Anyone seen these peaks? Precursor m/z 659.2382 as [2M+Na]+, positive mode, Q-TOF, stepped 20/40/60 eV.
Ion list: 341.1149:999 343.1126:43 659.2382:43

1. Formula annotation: C16H19ClN4O
